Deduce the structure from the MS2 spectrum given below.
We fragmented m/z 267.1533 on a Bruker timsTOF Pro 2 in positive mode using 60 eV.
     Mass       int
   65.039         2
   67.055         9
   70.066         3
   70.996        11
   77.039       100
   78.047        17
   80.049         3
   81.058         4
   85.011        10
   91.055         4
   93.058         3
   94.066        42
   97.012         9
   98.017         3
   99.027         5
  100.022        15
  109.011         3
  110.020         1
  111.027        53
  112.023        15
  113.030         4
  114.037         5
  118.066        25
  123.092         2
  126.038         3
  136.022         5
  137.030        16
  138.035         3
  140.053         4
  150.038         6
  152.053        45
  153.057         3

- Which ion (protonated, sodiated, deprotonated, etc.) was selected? [M+H]+
- Which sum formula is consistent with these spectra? C14H22N2OS
- In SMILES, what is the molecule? CCC(CC)C(=O)N1CCCC1c1csc(C)n1
- Which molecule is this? 2-ethyl-1-[2-(2-methyl-1,3-thiazol-4-yl)pyrrolidin-1-yl]butan-1-one
